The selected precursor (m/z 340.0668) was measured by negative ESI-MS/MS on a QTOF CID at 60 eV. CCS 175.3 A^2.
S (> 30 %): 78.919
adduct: [M-H]-
neutral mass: 341.0739
formula: C14H20BrN3O2
fragments: 78.919 Br-
smiles: C1CC2(C1)CC(CO)(CNc1cnn(C)c(=O)c1Br)C2
